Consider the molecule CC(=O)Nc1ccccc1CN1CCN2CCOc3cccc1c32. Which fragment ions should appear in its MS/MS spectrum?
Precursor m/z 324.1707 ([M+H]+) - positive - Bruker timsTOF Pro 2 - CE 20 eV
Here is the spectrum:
176.095:100% <C10H12N2O+>, 324.171:30% <C19H22N3O2+>, 148.076:16% <C9H10NO+>, 231.114:9%, 175.087:8% <C10H11N2O+>, 189.103:7% <C11H13N2O+>, 106.066:5% <C7H8N+>
CCS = 171.7
